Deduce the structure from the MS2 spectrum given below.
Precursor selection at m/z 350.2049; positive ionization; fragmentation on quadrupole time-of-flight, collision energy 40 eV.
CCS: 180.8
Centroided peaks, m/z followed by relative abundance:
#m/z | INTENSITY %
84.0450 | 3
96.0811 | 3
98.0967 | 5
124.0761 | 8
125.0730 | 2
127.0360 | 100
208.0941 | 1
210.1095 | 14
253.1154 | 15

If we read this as [M+H]+, the neutral should be 350.2049 - 1.0073 = 349.1976 Da.
Mass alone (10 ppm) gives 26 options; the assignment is C19H25F2N3O, error +3.0 ppm, RDBE 8.
Top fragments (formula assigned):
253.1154 C13H15F2N2O+, loss of C6H11N
210.1095 C12H14F2N+, loss of C7H12N2O
127.0360 C7H5F2+, loss of C12H21N3O
124.0761 C7H10NO+, loss of C12H16F2N2
98.0967 C6H12N+, loss of C13H14F2N2O
84.0450 C4H6NO+, loss of C15H20F2N2
Structural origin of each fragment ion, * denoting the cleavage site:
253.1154 *C(=O)NC1CCN(Cc2ccc(F)c(F)c2)CC1
210.1095 *C1CCN(Cc2ccc(F)c(F)c2)CC1
127.0360 *Cc1ccc(F)c(F)c1
124.0761 *C(=O)N(CC=C)C1CC1
Best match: C=CCN(C(=O)NC1CCN(Cc2ccc(F)c(F)c2)CC1)C1CC1 [C19H25F2N3O]
